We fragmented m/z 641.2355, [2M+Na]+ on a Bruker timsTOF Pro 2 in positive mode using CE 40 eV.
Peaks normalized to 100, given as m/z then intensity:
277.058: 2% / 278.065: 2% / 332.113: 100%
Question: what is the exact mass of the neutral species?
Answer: 309.1226
Question: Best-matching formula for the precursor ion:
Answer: C32H30N10NaO4+
Question: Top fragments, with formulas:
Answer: 332.113 C16H15N5NaO2+
Question: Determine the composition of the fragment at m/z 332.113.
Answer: C16H15N5NaO2+
Question: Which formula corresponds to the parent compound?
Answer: C16H15N5O2
Question: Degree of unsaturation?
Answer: 12
Question: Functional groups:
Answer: amide, benzene ring, pyrimidine
Question: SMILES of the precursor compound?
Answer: O=C(Nc1ccccc1OCC1CC1)c1nc2ncccn2n1
